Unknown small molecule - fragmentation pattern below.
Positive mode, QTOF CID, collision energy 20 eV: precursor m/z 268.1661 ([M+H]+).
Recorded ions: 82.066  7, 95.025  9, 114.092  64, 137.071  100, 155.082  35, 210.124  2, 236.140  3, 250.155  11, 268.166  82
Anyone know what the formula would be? C13H21N3O3. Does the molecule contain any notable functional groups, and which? amide; alcohol; methoxy; pyrrolidine; imidazole. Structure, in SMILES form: COC1CC(CO)N(C(=O)c2cn(C(C)C)cn2)C1.
